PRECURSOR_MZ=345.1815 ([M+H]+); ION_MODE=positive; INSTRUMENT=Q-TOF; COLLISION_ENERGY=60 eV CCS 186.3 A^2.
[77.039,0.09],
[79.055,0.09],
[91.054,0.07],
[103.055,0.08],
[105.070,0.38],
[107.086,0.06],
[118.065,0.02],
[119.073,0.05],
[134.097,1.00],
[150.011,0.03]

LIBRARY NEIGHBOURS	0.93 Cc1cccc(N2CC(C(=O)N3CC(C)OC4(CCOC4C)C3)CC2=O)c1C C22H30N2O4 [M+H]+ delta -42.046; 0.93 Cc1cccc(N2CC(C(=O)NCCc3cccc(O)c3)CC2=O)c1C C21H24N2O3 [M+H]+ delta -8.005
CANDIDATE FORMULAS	C19H24N2O4 (+1.8 ppm), C20H20N6 (-2.1 ppm), C14H30FO6P (-6.3 ppm), C15H30ClFO5 (-6.8 ppm), C9H28N8O2S2 (-10.0 ppm); 52 CHNOPSFCl formulas within 10 ppm
FORMULA	C19H24N2O4
SMILES	Cc1cccc(N2CC(C(=O)N3CCC(C(=O)O)CC3)CC2=O)c1C
